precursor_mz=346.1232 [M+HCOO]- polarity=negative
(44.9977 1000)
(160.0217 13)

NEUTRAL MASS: 301.1249
FORMULA: C16H19N3OS
SMILES: O=C(NCc1ccnc(-c2ccsc2)c1)NC1CCCC1
INSTRUMENT: Orbitrap ID-X
COLLISION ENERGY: 60% (normalized)
